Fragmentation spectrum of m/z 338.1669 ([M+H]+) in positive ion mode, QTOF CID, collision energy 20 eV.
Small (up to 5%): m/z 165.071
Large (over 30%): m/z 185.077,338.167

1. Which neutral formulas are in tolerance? C11H23N5O7 (-0.4 ppm), C20H20FN3O (+1.7 ppm), C8H23F3N7O2P (-2.0 ppm), C12H24FN5O3S (+3.7 ppm), C12H24F5N3S (-4.4 ppm); 37 CHNOPSFCl formulas within 10 ppm
2. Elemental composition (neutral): C20H20FN3O
3. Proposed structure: Cn1cc(CCC(=O)NC(c2ccccc2)c2cccc(F)c2)cn1
4. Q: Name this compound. N-[(3-fluorophenyl)(phenyl)methyl]-3-(1-methyl-1H-pyrazol-4-yl)propanamide
